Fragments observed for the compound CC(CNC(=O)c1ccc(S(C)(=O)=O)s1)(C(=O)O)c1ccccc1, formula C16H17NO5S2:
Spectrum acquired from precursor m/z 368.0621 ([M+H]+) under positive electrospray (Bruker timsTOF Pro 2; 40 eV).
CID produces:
peak_mz:97.983, ab:9 | peak_mz:125.977, ab:3 | peak_mz:126.985, ab:8 | peak_mz:188.968, ab:100, assignment:C6H5O3S2+ | peak_mz:190.964, ab:9
Ion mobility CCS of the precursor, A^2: 184.4
